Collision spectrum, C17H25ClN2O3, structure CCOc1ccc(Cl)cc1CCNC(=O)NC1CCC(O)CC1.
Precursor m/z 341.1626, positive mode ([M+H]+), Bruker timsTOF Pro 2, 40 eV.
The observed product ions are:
strong (>30%): 155.026 [C8H8ClO+]
medium (5-30%): 91.054 [C7H7+] 116.050 [C8H6N+] 120.057 144.045 [C9H6NO+] 145.052 160.040 [C9H6NO2+] 183.058 [C10H12ClO+]
weak (<5%): 81.070 [C6H9+] 119.049 [C8H7O+] 127.031 [C7H8Cl+] 141.011 [C7H6ClO+] 154.019 [C8H7ClO+] 208.007
